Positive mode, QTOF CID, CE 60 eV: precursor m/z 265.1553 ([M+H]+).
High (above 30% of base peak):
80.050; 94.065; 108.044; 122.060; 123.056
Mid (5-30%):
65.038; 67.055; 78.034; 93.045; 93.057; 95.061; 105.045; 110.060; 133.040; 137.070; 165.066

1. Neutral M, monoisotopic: 264.1474
2. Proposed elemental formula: C14H20N2O3
3. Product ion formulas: 122.060 C7H8NO+, 108.044 C6H6NO+, 94.065 C6H8N+
4. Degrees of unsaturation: 6
5. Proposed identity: N-[(6-methoxypyridin-3-yl)methyl]-2-methyloxane-3-carboxamide
6. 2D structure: COc1ccc(CNC(=O)C2CCCOC2C)cn1
